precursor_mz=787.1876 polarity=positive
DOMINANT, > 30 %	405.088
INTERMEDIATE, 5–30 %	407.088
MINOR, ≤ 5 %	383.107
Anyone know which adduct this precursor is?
[2M+Na]+
Q: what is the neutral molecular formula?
C20H18N2O4S
MS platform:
Bruker timsTOF Pro 2
Which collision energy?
20 eV
Collision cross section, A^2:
276.5
